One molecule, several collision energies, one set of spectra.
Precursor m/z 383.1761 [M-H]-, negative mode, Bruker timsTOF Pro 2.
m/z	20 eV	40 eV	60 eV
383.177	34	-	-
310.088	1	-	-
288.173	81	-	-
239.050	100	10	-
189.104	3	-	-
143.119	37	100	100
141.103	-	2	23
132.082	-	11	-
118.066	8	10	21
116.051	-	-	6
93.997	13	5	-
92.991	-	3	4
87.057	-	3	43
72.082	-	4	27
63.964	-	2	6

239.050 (C10H11N2O3S-) dominates at low energy and 143.119 (C7H15N2O-) at high energy.
1. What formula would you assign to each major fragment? 288.173 C16H22N3O2-, 239.050 C10H11N2O3S-, 143.119 C7H15N2O-, 141.103 C7H13N2O-, 132.082 C9H10N-, 118.066 C8H8N-, 93.997 CH4NO2S-, 87.057 C3H7N2O-
2. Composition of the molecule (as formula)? C17H28N4O4S
3. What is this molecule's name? N-tert-butyl-2-{methyl[({4-[(methylsulfamoyl)methyl]phenyl}methyl)carbamoyl]amino}acetamide
4. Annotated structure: CNS(=O)(=O)Cc1ccc(CNC(=O)N(C)CC(=O)NC(C)(C)C)cc1
